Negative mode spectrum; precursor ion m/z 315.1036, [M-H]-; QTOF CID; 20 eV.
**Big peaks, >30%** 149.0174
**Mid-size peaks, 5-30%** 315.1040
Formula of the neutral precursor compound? C14H16N6OS. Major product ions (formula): 149.0174 C7H5N2S-. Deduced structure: CC(C)n1cnnc1CNC(=O)Nc1nc2ccccc2s1.
